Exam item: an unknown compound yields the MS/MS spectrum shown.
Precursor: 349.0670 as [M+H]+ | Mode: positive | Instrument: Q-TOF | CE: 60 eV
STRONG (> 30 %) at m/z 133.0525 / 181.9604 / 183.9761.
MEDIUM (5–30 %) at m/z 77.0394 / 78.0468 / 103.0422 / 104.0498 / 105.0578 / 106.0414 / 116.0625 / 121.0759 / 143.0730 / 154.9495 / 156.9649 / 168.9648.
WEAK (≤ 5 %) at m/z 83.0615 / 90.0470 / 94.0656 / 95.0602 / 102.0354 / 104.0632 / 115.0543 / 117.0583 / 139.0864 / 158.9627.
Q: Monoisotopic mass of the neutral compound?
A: 348.0586
Q: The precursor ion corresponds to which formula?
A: C15H18BrN4O+
Q: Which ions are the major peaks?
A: 183.9761 C7H7BrN+; 181.9604 C7H5BrN+; 168.9648 C7H6Br+; 156.9649 C6H6Br+; 105.0578 C7H7N+; 103.0422 C7H5N+; 78.0468 C6H6+; 77.0394 C6H5+
Q: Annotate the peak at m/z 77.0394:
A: C6H5+
Q: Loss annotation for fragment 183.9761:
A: C8H11N3O
Q: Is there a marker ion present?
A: 77.0394 = phenyl
Q: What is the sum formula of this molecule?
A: C15H17BrN4O
Q: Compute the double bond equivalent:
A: 9
Q: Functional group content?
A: amide, tertiary amine, benzene ring, pyrazole, aryl bromide
Q: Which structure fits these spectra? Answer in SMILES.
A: Cc1cnn(C2CN(C(C(N)=O)c3ccc(Br)cc3)C2)c1
Q: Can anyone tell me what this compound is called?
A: 2-(4-bromophenyl)-2-[3-(4-methyl-1H-pyrazol-1-yl)azetidin-1-yl]acetamide
